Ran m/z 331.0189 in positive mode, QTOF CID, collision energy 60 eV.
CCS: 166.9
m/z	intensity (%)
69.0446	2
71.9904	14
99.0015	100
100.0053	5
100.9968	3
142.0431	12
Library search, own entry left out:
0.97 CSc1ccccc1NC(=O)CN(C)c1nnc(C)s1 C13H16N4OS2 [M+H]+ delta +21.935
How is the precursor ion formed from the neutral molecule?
[M+H]+
MolecularFormula:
C12H12Cl2N4OS
PRECURSOR_FORMULA:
C12H13Cl2N4OS+
Substructure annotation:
amide, benzene ring, aryl chloride
Top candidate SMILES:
Cc1nnc(N(C)CC(=O)Nc2c(Cl)cccc2Cl)s1
